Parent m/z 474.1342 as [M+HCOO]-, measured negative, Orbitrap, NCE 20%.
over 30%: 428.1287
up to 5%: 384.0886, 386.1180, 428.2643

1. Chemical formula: C21H23N3O5S
2. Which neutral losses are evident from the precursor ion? CH2O2 (formic acid from the adduct) to 428.1287
3. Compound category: Benzenoids / Benzene and substituted derivatives
4. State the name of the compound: N-[4-({5-METHOXY-1-METHYL-2-OXO-1,2-DIHYDROSPIRO[INDOLE-3,3'-PYRROLIDIN]-1'-YL}SULFONYL)PHENYL]ACETAMIDE
5. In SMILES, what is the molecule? COc1ccc2c(c1)C1(CCN(S(=O)(=O)c3ccc(NC(C)=O)cc3)C1)C(=O)N2C
